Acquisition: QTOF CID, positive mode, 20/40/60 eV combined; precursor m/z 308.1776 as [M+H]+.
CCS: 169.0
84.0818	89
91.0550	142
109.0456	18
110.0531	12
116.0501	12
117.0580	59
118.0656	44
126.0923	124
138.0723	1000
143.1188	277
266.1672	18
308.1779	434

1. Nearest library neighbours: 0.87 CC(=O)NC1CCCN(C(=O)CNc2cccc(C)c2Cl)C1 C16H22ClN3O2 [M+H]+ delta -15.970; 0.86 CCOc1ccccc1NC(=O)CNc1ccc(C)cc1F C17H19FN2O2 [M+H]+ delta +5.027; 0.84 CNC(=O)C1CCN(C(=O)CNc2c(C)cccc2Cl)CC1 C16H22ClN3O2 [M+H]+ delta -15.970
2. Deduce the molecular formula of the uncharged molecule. C16H22FN3O2
3. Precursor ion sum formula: C16H23FN3O2+
4. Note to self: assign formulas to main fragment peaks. 143.1188 C7H15N2O+; 138.0723 C8H9FN+; 126.0923 C7H12NO+; 118.0656 C8H8N+; 84.0818 C5H10N+
5. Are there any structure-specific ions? 84.0818 = tetrahydropyridinium (piperidine type)
6. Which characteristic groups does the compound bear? amide; aniline nitrogen; benzene ring; piperidine; aryl fluoride
7. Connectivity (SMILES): CC(=O)N1CCC(NC(=O)CNc2cccc(C)c2F)CC1
8. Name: N-(1-acetylpiperidin-4-yl)-2-[(2-fluoro-3-methylphenyl)amino]acetamide
